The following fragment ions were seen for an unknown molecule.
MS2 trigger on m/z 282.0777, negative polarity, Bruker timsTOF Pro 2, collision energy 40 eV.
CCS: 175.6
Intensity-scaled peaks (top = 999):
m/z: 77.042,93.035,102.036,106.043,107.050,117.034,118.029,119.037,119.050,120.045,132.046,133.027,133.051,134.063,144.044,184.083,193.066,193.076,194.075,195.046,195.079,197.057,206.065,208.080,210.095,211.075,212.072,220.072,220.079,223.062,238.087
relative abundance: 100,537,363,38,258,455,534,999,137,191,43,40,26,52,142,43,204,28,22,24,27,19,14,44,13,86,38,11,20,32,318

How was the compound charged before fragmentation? [M-H]-
Formula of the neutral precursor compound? C16H13NO4
Name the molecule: 3-[(2,3-dihydro-1-benzofuran-3-yl)carbamoyl]benzoic acid
What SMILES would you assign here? O=C(O)c1cccc(C(=O)NC2COc3ccccc32)c1
